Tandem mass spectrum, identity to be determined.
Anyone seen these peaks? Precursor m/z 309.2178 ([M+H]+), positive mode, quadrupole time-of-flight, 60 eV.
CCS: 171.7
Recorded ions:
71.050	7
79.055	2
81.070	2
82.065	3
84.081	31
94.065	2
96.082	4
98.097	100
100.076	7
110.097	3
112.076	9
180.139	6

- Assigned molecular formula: C17H28N2O3
- SMILES: O=C(O)CC1(CN2CCC(CN3CCCCC3=O)CC2)CC1
